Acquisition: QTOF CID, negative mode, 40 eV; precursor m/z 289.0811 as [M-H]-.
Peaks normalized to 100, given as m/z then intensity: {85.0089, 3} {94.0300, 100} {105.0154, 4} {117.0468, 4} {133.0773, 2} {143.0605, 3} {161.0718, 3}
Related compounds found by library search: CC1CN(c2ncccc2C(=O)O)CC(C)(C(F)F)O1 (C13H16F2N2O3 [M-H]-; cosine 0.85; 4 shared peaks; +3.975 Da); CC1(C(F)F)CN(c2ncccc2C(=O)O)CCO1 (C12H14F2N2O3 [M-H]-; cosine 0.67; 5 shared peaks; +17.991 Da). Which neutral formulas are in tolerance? C12H13F3N2O3 (+1.9 ppm), C17H19ClS (-4.2 ppm), C10H18N4O2S2 (+4.3 ppm), C12H16F2N2O2S (-5.8 ppm), C18H11FN2O (+9.8 ppm); 43 CHNOPSFCl formulas within 10 ppm. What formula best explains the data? C12H13F3N2O3. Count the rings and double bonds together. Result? 6. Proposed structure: O=C(O)c1cccnc1N1CCOC(CC(F)(F)F)C1. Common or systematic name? 2-[2-(2,2,2-trifluoroethyl)morpholin-4-yl]pyridine-3-carboxylic acid.
